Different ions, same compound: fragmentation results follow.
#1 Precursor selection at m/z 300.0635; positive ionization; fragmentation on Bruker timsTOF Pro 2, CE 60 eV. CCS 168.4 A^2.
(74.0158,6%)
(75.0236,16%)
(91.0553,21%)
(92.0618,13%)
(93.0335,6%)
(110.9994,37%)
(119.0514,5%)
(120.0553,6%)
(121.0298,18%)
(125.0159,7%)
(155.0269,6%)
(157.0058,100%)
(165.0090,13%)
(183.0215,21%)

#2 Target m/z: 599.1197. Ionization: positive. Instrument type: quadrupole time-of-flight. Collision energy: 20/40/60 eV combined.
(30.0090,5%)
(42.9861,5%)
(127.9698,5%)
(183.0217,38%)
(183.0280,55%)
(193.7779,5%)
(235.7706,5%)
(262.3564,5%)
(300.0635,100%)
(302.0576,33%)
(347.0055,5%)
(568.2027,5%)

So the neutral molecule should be 299.0562 from 300.0635 as [M+H]+, 299.0562 from 599.1197 as [2M+H]+.
Chemical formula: C13H14ClNO5. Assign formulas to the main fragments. from the [M+H]+ precursor, 183.0215 C9H8ClO2+; 157.0058 C7H6ClO2+; 121.0298 C7H5O2+; 110.9994 C6H4Cl+; 91.0553 C7H7+. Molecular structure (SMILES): O=C(O)CN(C)C(=O)Cc1cc(Cl)c2c(c1)OCCO2. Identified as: 2-[2-(8-chloro-2,3-dihydro-1,4-benzodioxin-6-yl)-N-methylacetamido]acetic acid.
